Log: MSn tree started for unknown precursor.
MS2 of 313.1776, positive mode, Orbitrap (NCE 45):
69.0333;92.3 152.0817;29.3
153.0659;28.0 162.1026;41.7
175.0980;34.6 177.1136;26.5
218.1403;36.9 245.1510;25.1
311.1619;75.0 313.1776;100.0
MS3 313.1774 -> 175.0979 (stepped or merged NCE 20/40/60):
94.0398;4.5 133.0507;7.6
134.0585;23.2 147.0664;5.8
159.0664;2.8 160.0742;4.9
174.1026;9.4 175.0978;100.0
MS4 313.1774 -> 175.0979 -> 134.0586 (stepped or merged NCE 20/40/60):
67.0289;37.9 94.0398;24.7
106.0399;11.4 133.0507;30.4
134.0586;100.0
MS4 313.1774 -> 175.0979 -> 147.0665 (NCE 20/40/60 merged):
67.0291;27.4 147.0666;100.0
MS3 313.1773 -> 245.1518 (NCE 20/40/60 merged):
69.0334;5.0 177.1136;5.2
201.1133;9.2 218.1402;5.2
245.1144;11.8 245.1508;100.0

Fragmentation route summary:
C16H21N6O+ -(C4H4O)-> C12H17N6+
adduct: [M+H]+
formula: C16H20N6O
smiles: O=C(Nc1cnn(-c2ncncc2N2CCCCC2)c1)C1CC1
name: N-{1-[5-(PIPERIDIN-1-YL)PYRIMIDIN-4-YL]-1H-PYRAZOL-4-YL}CYCLOPROPANECARBOXAMIDE
